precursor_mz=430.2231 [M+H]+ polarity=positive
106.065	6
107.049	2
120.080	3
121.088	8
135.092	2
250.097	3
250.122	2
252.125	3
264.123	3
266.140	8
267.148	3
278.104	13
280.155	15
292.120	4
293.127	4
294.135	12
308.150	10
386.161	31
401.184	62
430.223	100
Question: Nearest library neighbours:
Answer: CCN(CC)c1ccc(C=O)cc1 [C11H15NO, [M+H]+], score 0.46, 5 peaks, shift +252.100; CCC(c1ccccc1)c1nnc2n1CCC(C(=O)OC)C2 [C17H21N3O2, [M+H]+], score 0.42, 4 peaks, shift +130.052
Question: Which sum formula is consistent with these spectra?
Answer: C25H27N5O2
Question: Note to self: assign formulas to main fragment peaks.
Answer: 401.184 C23H23N5O2+, 386.161 C22H20N5O2+, 308.150 C17H18N5O+, 294.135 C16H16N5O+, 280.155 C16H18N5+
Question: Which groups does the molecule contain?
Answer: amide, aniline nitrogen, benzene ring
Question: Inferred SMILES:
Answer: CCN(CC)c1ccc(-n2nc3cc(C)c(NC(=O)COc4ccccc4)cc3n2)cc1
Question: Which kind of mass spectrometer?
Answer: Orbitrap ID-X
Question: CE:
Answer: NCE 20/45/60 merged
